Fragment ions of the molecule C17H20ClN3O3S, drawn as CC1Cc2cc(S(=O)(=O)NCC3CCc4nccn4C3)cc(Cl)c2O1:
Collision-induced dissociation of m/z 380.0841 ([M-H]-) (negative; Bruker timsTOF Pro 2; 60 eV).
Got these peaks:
│ MZ │ int │ Annotation │
│ 121.0772 │ 100 │ C7H9N2- │
│ 64.9705 │ 96 │ HO2S- │
│ 167.0277 │ 85 │  │
│ 131.0495 │ 85 │ C9H7O- │
│ 80.0379 │ 82 │ C4H4N2- │
│ 130.0421 │ 61 │  │
│ 230.9886 │ 54 │ C9H8ClO3S- │
│ 210.0229 │ 37 │ C9H8NO3S- │
